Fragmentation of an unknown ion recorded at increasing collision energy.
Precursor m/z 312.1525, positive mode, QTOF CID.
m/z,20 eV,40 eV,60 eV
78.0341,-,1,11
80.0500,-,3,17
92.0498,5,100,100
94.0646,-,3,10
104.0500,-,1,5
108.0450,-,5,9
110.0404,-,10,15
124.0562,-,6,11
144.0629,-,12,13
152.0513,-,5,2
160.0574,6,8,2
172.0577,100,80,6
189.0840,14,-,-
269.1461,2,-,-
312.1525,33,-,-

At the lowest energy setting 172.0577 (C8H8F2NO+) is the base peak; at the highest, 92.0498 (C6H6N+) is.
- Adduct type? [M+H]+
- Interpreted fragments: 189.0840 C8H11F2N2O+, 172.0577 C8H8F2NO+, 144.0629 C7H8F2N+, 124.0562 C7H7FN+, 110.0404 C6H5FN+, 94.0646 C6H8N+, 92.0498 C6H6N+, 80.0500 C5H6N+
- Formula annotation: C15H19F2N3O2
- What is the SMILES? C#CC(NC(=O)NCc1cccnc1OCC(F)F)C(C)C
